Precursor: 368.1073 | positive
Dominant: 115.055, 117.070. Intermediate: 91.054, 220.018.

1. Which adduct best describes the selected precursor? [M+H]+
2. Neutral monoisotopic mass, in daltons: 367.0991
3. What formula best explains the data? C19H17N3O3S
4. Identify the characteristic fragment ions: 91.054 = benzyl/tropylium
5. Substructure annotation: ester, methoxy, thioether, benzene ring, pyridine, pyrimidine
6. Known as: methyl 7-methyl-4-oxo-2-[(3-phenylprop-2-en-1-yl)sulfanyl]-3H,4H-pyrido[2,3-d]pyrimidine-5-carboxylate
7. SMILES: COC(=O)c1cc(C)nc2nc(SCC=Cc3ccccc3)[nH]c(=O)c12
8. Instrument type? Bruker timsTOF Pro 2
9. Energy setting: 40 eV
10. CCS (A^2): 189.8
